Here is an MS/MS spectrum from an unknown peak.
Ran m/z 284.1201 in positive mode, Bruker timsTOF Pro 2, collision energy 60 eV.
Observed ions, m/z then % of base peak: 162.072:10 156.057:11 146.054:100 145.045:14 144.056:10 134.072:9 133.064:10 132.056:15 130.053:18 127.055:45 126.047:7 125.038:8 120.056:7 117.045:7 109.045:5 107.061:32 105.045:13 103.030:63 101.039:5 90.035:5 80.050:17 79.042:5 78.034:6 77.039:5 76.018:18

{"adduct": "[M+H]+", "formula": "C16H14FN3O", "smiles": "N#Cc1cccnc1N1CC(O)CC1c1cccc(F)c1"}
